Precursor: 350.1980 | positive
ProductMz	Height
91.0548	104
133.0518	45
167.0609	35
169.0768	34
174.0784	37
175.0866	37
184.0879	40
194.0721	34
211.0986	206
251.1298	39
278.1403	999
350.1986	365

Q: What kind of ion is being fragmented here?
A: [M+H]+
Q: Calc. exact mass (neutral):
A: 349.1903
Q: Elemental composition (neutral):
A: C20H23N5O
Q: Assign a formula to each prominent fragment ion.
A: 278.1403 C16H16N5+, 211.0986 C12H11N4+, 91.0548 C7H7+
Q: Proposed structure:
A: c1(C2CC2)nnc2c(N3CC(c4ccccc4)OCC3(C)C)nccn12
Q: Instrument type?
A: Bruker timsTOF Pro 2
Q: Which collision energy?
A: 20/40/60 eV combined
Q: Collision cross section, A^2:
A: 184.7
